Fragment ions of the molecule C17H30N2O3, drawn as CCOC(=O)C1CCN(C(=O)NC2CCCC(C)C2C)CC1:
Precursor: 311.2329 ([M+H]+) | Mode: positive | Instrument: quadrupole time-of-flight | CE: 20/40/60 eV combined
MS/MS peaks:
# MZ|height|assignment
84.081|15|C5H10N+
94.066|4|C6H8N+
112.076|31|C6H10NO+
130.087|3|C6H12NO2+
158.118|100|C8H16NO2+
184.097|7|C9H14NO3+
201.124|3|C9H17N2O3+
311.234|14|C17H31N2O3+
CCS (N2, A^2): 178.9
